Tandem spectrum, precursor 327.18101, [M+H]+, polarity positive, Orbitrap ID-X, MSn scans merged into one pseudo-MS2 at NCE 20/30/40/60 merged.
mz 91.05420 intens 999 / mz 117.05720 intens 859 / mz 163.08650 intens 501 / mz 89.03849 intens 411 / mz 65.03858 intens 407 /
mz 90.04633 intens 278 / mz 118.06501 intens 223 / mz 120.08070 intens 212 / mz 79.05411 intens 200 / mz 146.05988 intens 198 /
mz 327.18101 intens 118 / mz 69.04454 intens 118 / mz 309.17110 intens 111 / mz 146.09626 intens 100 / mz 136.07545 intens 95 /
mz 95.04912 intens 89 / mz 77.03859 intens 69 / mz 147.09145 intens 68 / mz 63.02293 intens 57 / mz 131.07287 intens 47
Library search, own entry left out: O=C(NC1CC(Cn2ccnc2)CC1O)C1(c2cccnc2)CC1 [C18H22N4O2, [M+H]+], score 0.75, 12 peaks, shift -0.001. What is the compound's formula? C18H22N4O2. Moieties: amide; alcohol; pyridine; pyrazole. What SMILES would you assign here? C1C(Cn2cccn2)CC(O)C1NC(=O)c1ccnc2c1CCC2.
